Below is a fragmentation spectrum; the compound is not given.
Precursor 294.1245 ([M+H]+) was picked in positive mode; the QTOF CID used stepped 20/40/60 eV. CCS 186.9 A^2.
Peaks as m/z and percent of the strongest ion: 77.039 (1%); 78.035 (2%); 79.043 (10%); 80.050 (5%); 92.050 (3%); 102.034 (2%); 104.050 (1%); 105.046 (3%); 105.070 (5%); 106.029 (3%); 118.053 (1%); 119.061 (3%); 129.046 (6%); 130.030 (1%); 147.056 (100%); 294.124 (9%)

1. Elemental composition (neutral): C17H15N3O2
2. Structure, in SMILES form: c1(-c2cc(C(=O)NCc3ccc(C)cc3)no2)cccnc1
